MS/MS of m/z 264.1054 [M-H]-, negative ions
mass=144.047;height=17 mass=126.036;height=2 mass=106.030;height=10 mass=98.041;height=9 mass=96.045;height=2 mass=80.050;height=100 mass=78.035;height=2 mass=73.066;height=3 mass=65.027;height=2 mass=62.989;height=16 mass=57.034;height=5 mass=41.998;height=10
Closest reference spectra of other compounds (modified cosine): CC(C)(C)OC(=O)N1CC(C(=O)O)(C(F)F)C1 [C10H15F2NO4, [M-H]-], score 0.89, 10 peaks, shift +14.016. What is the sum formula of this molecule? C11H17F2NO4. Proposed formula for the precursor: C11H16F2NO4-. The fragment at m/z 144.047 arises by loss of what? C5H9FO2. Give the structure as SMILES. CC(C)(C)OC(=O)N1CCC(F)(F)C(C(=O)O)C1. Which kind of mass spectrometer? Orbitrap ID-X. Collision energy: NCE 60%.
